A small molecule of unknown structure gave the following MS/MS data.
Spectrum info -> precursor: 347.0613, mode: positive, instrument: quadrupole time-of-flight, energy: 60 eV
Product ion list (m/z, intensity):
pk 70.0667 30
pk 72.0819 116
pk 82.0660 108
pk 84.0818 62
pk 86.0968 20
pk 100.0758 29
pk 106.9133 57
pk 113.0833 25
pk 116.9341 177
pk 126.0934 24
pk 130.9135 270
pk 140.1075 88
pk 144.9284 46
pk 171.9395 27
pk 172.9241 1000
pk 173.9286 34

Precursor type [M+H]+; M(neutral) = 347.0613 - 1.0073 = 346.0540 Da.
Allowing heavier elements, C13H19BrN2O4 fits at +3.5 ppm (RDBE 5).
Top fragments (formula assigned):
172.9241 C5H2BrO2+, loss of C8H18N2O2
144.9284 C4H2BrO+, loss of C9H18N2O3
140.1075 C8H14NO+, loss of C5H6BrNO3
116.9341 C3H2Br+, loss of C10H18N2O4
84.0818 C5H10N+, loss of C8H10BrNO4
82.0660 C5H8N+, loss of C8H12BrNO4
72.0819 C4H10N+, loss of C9H10BrNO4
70.0667 C4H8N+, loss of C9H12BrNO4
Compound: 2-bromo-N-{[(3S,5R)-3-(hydroxymethyl)-4,5-dimethylmorpholin-3-yl]methyl}furan-3-carboxamide. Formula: C13H19BrN2O4. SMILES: CC1COCC(CO)(CNC(=O)c2ccoc2Br)N1C.
